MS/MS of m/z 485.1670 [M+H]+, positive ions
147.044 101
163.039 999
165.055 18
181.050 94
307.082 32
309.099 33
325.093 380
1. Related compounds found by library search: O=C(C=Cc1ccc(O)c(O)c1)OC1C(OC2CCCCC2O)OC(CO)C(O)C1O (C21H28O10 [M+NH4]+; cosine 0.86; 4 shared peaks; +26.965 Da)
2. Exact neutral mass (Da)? 484.1581
3. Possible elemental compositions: C20H32F3N2O2PS2 (+0.5 ppm), C24H25F5N2OS (-2.2 ppm), C22H28O12 (+3.4 ppm), C22H27F3N4OS2 (+3.9 ppm); 182 CHNOPSFCl formulas within 5 ppm
4. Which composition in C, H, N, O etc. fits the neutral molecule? C22H28O12
5. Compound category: Phenylpropanoids and polyketides > Cinnamic acids and derivatives > Hydroxycinnamic acids and derivatives
6. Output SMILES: CC(COC1OC(COC(=O)C=Cc2ccc(O)c(O)c2)C(O)C(O)C1O)C1(O)COC(=O)C1
7. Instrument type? Orbitrap ID-X
8. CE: NCE 15
